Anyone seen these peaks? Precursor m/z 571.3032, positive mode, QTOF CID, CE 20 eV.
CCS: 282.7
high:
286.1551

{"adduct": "[2M+H]+", "neutral_mass": "285.1477", "formula": "C16H19N3O2", "fragments": "286.1551 C16H20N3O2+"}
